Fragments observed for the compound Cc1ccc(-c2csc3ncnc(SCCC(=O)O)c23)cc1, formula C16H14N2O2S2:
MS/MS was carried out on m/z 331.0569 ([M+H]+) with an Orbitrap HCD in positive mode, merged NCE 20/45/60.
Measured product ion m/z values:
259.036 : 100
331.057 : 53
232.025 : 32
257.020 : 30
225.048 : 20
55.018 : 17
198.037 : 12
242.010 : 8
199.045 : 8
216.048 : 6
200.053 : 6
154.065 : 5
